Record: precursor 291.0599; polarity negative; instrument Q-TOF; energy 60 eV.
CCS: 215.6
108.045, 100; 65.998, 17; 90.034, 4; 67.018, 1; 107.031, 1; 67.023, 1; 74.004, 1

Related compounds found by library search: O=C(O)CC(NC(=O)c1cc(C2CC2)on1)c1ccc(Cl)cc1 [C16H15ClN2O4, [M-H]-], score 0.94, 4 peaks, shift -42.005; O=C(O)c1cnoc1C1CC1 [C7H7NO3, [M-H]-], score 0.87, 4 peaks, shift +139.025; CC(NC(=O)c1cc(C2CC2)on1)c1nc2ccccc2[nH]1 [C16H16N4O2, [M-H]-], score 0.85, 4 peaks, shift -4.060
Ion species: [M-H]-
What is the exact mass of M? 292.0671
Possible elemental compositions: C11H11F3N2O4 (+0.3 ppm), C9H14ClFN6S (-0.5 ppm), C14H10F2N2O3 (+4.2 ppm), C19H13ClO (+5.8 ppm); 57 CHNOPSFCl formulas within 10 ppm
Provide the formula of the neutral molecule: C11H11F3N2O4
Annotate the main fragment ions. 108.045 C6H6NO-, 90.034 C6H4N-, 65.998 C3NO-
What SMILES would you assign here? O=C(O)CC(NC(=O)c1cc(C2CC2)on1)C(F)(F)F
